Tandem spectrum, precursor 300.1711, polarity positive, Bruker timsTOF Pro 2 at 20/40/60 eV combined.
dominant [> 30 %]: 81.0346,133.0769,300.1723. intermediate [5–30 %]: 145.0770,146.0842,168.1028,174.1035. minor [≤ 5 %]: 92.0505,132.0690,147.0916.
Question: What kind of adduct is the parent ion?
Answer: [M+H]+
Question: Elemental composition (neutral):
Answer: C17H21N3O2
Question: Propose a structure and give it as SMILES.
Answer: COCCN(Cc1ccco1)Cc1cnc2cc(C)ccn12
